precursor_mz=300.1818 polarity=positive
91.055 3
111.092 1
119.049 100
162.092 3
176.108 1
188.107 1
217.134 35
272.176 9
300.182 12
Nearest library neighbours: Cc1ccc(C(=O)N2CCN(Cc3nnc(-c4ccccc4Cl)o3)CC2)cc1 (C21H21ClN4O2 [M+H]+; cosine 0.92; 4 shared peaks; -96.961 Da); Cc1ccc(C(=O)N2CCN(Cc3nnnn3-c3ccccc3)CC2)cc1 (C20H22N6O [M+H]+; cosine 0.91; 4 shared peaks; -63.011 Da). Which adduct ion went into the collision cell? [M+H]+. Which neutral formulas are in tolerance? C16H21N5O (-0.3 ppm), C8H23ClFN9 (-1.3 ppm), C10H26ClN5O3 (+7.0 ppm), C8H22FN7O4 (+9.3 ppm); 17 CHNOPSFCl formulas within 10 ppm. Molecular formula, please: C16H21N5O. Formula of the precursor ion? C16H22N5O+. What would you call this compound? 1-[(1-methyl-1H-1,2,3-triazol-5-yl)methyl]-4-(4-methylbenzoyl)piperazine. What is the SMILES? Cc1ccc(C(=O)N2CCN(Cc3cnnn3C)CC2)cc1. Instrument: Bruker timsTOF Pro 2. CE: 20 eV. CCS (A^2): 181.8.
